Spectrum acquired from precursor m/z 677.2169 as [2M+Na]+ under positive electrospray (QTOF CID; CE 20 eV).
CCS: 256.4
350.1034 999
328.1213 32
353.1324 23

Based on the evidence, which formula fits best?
C15H21NO5S
